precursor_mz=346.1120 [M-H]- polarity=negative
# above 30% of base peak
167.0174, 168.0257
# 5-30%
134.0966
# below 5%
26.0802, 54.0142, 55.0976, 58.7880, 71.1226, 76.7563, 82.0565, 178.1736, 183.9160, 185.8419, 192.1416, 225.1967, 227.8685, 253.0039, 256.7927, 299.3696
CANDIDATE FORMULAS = C18H21NO4S (+0.4 ppm), C13H28Cl2NO3P (+2.6 ppm), C15H20ClF2N3O2 (-5.6 ppm); 69 CHNOPSFCl formulas within 10 ppm
FORMULA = C18H21NO4S
SMILES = Cc1cc(C)cc(N(C)S(=O)(=O)c2ccc(CCC(=O)O)cc2)c1
INSTRUMENT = Bruker timsTOF Pro 2
COLLISION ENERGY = 40 eV
CCS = 187.5
